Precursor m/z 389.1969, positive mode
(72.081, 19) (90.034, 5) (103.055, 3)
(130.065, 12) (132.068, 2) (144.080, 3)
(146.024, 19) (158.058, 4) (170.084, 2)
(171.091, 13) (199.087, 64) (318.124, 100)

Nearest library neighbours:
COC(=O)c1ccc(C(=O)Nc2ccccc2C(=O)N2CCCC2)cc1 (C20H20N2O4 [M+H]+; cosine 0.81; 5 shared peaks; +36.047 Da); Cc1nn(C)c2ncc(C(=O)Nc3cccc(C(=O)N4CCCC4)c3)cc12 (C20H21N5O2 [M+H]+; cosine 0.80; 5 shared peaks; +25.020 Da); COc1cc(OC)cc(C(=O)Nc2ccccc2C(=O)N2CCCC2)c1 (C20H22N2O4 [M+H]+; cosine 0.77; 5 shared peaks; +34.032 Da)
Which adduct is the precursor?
[M+H]+
Monoisotopic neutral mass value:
388.1899
State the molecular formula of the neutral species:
C23H24N4O2
Fragment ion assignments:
318.124 C19H16N3O2+; 199.087 C12H11N2O+; 171.091 C11H11N2+; 158.058 C10H8NO+; 146.024 C8H4NO2+; 130.065 C9H8N+; 90.034 C6H4N+; 72.081 C4H10N+
Which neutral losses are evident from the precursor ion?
C4H9N (pyrrolidine) to 318.124
Proposed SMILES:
Cc1cc(C)n(-c2ccc(C(=O)Nc3ccccc3C(=O)N3CCCC3)cc2)n1
Assigned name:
4-(3,5-dimethyl-1H-pyrazol-1-yl)-N-[2-(pyrrolidine-1-carbonyl)phenyl]benzamide
Instrument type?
Bruker timsTOF Pro 2
Collision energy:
stepped 20/40/60 eV
Collision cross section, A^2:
193.4
